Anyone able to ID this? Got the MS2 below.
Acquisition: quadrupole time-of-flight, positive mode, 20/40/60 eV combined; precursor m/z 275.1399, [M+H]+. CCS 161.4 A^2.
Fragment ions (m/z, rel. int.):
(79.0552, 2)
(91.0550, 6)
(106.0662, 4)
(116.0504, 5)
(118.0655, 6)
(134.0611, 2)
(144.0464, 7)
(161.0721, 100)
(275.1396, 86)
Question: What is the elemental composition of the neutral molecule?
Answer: C15H18N2O3
Question: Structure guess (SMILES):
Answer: Cc1cccc2c(=O)n(CC3(O)CCCOC3)cnc12
Question: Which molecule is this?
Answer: 3-[(3-hydroxyoxan-3-yl)methyl]-8-methyl-3,4-dihydroquinazolin-4-one
